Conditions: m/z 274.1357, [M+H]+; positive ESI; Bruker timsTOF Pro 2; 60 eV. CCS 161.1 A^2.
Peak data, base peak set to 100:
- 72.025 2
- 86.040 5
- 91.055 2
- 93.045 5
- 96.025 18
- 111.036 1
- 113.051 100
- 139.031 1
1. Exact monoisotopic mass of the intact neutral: 273.1277
2. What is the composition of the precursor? C15H17FN3O+
3. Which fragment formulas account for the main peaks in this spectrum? 113.051 C5H6FN2+; 96.025 C5H3FN+
4. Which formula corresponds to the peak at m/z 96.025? C5H3FN+
5. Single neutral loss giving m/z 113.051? C10H11NO
6. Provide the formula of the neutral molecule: C15H16FN3O
7. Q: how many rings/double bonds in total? 9
8. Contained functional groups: urea, benzene ring, pyridine, aryl fluoride
9. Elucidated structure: O=C(NCCCc1ccccc1)Nc1ccncc1F
